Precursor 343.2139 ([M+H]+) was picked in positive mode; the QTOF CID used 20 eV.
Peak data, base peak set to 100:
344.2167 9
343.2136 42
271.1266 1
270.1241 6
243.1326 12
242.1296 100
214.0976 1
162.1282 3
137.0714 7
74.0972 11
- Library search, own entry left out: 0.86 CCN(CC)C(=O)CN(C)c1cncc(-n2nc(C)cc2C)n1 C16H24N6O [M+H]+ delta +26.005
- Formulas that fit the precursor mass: C14H29F3N4S (+0.4 ppm), C19H26N4O2 (+3.1 ppm), C12H31FN6S2 (+8.9 ppm); 32 CHNOPSFCl formulas within 10 ppm
- Based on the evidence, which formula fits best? C19H26N4O2
- Connectivity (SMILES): CCN(CC)C(=O)C(NC(=O)c1cc(C)nn1CC)c1ccccc1
- State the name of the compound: N,N-diethyl-2-[(1-ethyl-3-methyl-1H-pyrazol-5-yl)formamido]-2-phenylacetamide
